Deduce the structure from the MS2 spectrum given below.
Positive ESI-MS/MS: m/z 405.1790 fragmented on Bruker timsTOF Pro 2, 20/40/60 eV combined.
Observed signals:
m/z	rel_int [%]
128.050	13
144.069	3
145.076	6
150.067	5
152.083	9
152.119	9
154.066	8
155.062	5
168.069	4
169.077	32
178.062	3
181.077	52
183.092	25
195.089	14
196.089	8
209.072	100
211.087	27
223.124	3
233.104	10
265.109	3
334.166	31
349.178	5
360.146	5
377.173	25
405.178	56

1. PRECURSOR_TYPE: [M+H]+
2. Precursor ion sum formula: C20H21N8O2+
3. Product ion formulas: 265.109 C15H13N4O+, 195.089 C8H11N4O2+, 178.062 C8H8N3O2+, 152.083 C7H10N3O+, 150.067 C7H8N3O+, 128.050 C9H6N+
4. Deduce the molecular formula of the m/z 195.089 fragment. C8H11N4O2+
5. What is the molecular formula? C20H20N8O2
6. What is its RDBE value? 15
7. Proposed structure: Cc1c(C(=O)N2CCCC(c3nc(=O)[nH][nH]3)C2)nnn1-c1cccc2cccnc12
